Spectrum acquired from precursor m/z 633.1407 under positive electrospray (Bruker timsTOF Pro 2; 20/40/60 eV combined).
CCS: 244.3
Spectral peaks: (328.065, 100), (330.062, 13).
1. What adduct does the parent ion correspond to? [2M+Na]+
2. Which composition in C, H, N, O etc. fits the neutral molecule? C12H19NO4S2
